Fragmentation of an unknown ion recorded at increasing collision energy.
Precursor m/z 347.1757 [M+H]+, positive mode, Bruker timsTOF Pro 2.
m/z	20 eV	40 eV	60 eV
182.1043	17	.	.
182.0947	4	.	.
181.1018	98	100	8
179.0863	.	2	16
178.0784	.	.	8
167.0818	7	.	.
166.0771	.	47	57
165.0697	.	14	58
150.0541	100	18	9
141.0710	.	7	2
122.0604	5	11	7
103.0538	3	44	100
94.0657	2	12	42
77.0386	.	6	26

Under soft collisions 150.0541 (C8H8NO2+) leads; under hard collisions 103.0538 (C8H7+) leads.
Question: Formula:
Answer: C22H22N2O2
Question: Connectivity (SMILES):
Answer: C(C)(NC(=O)Cn1ccc(C)cc1=O)(c1ccccc1)c1ccccc1
